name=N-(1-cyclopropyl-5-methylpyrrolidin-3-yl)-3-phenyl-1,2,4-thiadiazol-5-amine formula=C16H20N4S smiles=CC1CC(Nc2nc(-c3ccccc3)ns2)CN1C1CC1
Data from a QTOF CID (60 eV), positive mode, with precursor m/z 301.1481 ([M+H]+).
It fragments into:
104.050, 100
82.066, 85
71.991, 81
94.066, 69
136.022, 60
80.050, 59
99.002, 43
108.082, 37
124.113, 31
86.006, 26
77.039, 22
67.042, 21
68.050, 17
82.053, 17
96.081, 16
91.055, 15
CCS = 173.5
